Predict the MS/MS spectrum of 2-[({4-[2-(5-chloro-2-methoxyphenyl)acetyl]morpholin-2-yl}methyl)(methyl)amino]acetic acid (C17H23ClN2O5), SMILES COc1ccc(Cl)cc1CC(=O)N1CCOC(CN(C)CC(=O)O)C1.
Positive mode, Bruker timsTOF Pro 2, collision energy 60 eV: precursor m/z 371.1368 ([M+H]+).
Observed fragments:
ProductMz,intensity,annotation
74.061,7,C3H8NO+
82.065,2,C5H8N+
89.039,11,C7H5+
91.055,7,C7H7+
99.000,6,C5H4Cl+
100.076,7,C5H10NO+
102.055,6,C4H8NO2+
125.016,100,C7H6Cl+
127.031,9,C7H8Cl+
128.071,4,C6H10NO2+
155.026,27,C8H8ClO+
Collision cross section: 178.1
